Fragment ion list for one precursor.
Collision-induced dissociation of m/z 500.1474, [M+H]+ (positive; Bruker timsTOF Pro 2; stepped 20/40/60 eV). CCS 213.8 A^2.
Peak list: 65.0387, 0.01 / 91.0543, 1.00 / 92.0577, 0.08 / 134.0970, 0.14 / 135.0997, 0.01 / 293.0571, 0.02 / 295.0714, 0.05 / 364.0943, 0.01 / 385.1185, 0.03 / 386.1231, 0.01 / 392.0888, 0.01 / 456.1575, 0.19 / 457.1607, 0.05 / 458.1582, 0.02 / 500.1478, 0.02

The [M+H]+ assignment implies a neutral mass of 500.1474 - 1.0073 = 499.1401 Da.
Mass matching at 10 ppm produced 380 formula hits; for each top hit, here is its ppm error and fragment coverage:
C16H28F2N7O3PS2 +0.1 ppm, 96%
C18H26N7O6PS -0.3 ppm, 95%
C25H18FN7O4 -0.6 ppm, 96%
C15H25N5O14 +0.6 ppm, 95%
C22H24F3N3O5S +2.5 ppm, 94%
No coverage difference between C22H24F3N3O5S and C25H18FN7O4 was observed; formula = C22H24F3N3O5S (+2.5 ppm, RDBE 11).
Working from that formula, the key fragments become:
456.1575 C21H25F3N3O3S+, loss of carbon dioxide (CO2)
134.0970 C9H12N+, loss of C13H13F3N2O5S
91.0543 C7H7+, loss of C15H18F3N3O5S; benzyl/tropylium
Assign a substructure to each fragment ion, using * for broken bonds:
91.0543 *Cc1ccccc1
The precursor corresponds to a C22H24F3N3O5S species with structure CC(NC(=O)OCc1ccccc1)C(=O)N1CCN(S(=O)(=O)c2cccc(C(F)(F)F)c2)CC1.
